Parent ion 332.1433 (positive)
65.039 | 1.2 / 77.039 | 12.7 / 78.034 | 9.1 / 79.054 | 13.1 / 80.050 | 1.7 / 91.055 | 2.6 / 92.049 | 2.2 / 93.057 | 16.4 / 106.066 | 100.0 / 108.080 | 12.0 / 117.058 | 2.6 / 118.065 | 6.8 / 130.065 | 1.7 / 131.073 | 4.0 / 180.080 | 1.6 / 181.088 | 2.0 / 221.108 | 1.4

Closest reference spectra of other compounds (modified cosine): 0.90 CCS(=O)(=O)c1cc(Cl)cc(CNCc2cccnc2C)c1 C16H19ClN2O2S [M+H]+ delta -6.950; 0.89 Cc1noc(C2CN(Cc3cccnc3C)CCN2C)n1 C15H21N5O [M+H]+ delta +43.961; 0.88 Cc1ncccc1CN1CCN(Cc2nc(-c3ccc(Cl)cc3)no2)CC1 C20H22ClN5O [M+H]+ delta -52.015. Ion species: [M+H]+. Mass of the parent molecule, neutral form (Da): 331.1354. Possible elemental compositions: C17H18F5N (+0.3 ppm), C12H24F3N3S2 (-1.1 ppm), C17H21N3O2S (+1.7 ppm), C10H24ClFN5O2P (+6.1 ppm); 53 CHNOPSFCl formulas within 10 ppm. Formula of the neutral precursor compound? C17H21N3O2S. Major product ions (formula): 108.080 C7H10N+, 106.066 C7H8N+, 93.057 C6H7N+, 78.034 C5H4N+, 77.039 C6H5+. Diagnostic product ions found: 91.055 = benzyl/tropylium; 77.039 = phenyl. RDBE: 9. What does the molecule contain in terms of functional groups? aniline nitrogen; sulfonamide; benzene ring; pyridine. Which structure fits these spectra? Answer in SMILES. CCNS(=O)(=O)c1ccc2c(c1)N(Cc1cccnc1C)CC2. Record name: N-ethyl-1-[(2-methylpyridin-3-yl)methyl]-2,3-dihydro-1H-indole-6-sulfonamide. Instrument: Bruker timsTOF Pro 2. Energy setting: 60 eV. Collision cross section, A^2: 174.9.
